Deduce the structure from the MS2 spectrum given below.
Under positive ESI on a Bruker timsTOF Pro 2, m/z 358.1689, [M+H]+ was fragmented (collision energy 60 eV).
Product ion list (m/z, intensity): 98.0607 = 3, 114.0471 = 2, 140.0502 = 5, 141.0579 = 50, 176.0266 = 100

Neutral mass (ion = [M+H]+): 358.1689 - 1.0073 = 357.1616 Da.
Elemental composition C20H24ClN3O (+2.3 ppm, RDBE 10), picked from 52 formulas within 10 ppm.
Diagnostic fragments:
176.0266 C10H7ClN+, loss of C10H18N2O
141.0579 C10H7N+, loss of C10H18ClN2O
140.0502 C10H6N+, loss of C10H19ClN2O
98.0607 C5H8NO+, loss of C15H17ClN2
Pieces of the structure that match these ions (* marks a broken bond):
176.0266 *Cc1cc(Cl)cc2cccnc12
141.0579 *Cc1cc(*)cc2cccnc12
140.0502 *Cc1cc(*)cc2cccnc12
98.0607 *C(=O)N1CCCC1
Hence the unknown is O=C(C1CCC(NCc2cc(Cl)cc3cccnc23)C1)N1CCCC1, corresponding to C20H24ClN3O.
